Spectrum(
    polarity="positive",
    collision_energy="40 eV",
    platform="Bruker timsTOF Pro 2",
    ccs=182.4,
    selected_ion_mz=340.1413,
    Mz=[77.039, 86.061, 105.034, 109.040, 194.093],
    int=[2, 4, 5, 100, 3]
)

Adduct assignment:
[M+H]+
So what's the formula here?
C17H17N5O3
Structural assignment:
Cc1cc(C(=O)N2CCOCC2c2noc(-c3ccccc3)n2)[nH]n1
